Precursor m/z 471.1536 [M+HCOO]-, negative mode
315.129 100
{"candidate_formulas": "C22H26N4OS2 (+1.4 ppm), C18H26ClF3N2O4 (+4.9 ppm), C22H29F2O2PS (-9.4 ppm), C12H28F2N4O8S (-9.8 ppm); 199 CHNOPSFCl formulas within 10 ppm", "formula": "C22H26N4OS2", "smiles": "CC(NC(=O)CSc1nncn1CCc1cccs1)c1ccc2c(c1)CCCC2", "instrument": "Bruker timsTOF Pro 2", "collision_energy": "20 eV", "ccs": "209.1"}
